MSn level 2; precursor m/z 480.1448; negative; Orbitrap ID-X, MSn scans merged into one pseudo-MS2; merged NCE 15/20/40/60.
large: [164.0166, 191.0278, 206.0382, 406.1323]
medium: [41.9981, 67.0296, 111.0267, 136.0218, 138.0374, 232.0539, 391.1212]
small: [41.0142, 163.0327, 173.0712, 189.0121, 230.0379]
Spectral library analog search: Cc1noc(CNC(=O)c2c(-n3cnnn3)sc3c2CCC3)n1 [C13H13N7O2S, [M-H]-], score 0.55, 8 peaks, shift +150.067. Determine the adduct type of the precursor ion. [M+HCOO]-. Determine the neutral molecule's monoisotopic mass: 435.1477. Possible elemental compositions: C18H25ClF3N5S (-1.2 ppm), C14H23F5N5O3P (+1.7 ppm), C21H21N7O2S (-2.6 ppm), C14H26N7O5PS (+2.8 ppm), C21H18F5N5 (-3.8 ppm); 96 CHNOPSFCl formulas within 5 ppm. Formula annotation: C21H21N7O2S. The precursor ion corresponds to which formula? C22H22N7O4S-. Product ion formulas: 138.0374 C7H8NS-; 136.0218 C7H6NS-; 67.0296 C3H3N2-; 41.9981 CNO-. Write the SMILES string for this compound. Cn1c(C(=O)NCCNC(=O)c2c(-n3cnnn3)sc3c2CCC3)cc2ccccc21.
